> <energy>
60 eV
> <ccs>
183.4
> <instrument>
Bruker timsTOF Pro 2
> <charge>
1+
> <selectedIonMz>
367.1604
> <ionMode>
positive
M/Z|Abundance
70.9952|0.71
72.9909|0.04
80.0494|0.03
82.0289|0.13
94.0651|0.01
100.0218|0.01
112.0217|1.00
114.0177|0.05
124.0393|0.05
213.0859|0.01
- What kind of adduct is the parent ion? [M+H]+
- What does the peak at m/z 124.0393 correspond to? C6H6NO2+
- So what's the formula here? C17H23FN4O2S
- RDB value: 8
- Functional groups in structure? amide; tertiary amine; pyrrolidine; thiazole
- Canonical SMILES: Cc1nc(CN2CC(F)CC2CN(C)C(=O)c2c(C)noc2C)cs1
